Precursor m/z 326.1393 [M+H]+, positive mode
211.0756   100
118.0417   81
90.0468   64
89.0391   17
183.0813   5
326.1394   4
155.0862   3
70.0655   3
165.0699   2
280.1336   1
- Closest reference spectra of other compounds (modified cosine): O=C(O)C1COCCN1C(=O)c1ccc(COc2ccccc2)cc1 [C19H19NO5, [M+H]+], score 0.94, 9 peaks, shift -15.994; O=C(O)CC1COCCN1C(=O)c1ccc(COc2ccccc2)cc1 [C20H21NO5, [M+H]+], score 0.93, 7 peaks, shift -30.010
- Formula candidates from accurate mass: C19H19NO4 (+1.9 ppm), C20H15N5 (-2.2 ppm), C13H28NO2PS2 (+6.5 ppm), C8H20F4N5O2P (+9.1 ppm); 44 CHNOPSFCl formulas within 10 ppm
- Molecular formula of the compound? C19H19NO4
- Major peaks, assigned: 211.0756 C14H11O2+; 183.0813 C13H11O+; 118.0417 C8H6O+; 90.0468 C7H6+; 89.0391 C7H5+
- Deduced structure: O=C(O)C1CCCN1C(=O)c1ccc(COc2ccccc2)cc1
- Which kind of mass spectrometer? Bruker timsTOF Pro 2
- Energy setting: 20/40/60 eV combined
- Collision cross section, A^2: 184.6
